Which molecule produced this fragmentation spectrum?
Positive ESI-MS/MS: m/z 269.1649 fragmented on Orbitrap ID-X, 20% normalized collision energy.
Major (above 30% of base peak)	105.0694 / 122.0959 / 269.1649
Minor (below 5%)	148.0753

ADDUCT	[M+H]+
FORMULA	C17H20N2O
CLASS	Benzene and substituted derivatives
NAME	1,3-Diphenethylurea
SMILES	O=C(NCCc1ccccc1)NCCc1ccccc1
